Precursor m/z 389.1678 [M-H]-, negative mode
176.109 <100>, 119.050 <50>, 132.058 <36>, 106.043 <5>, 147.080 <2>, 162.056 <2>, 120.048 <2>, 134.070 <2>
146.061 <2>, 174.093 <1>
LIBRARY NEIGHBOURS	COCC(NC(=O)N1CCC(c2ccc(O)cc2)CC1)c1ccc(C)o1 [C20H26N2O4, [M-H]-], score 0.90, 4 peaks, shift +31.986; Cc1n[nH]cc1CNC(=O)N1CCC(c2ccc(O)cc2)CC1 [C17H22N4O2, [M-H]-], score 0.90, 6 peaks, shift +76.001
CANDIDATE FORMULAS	C21H24F2N2O3 (-1.1 ppm), C17H33Cl2FO4 (+2.8 ppm), C16H33ClFO5P (+3.2 ppm), C15H31FO8S (+6.9 ppm), C12H29F2N6O2PS (-7.1 ppm); 105 CHNOPSFCl formulas within 10 ppm
FORMULA	C21H24F2N2O3
SMILES	c1cc(C2CCN(C(=O)NC(C)c3cccc(OC(F)F)c3)CC2)ccc1O
INSTRUMENT	Bruker timsTOF Pro 2
COLLISION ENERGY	60 eV
CCS	185.2
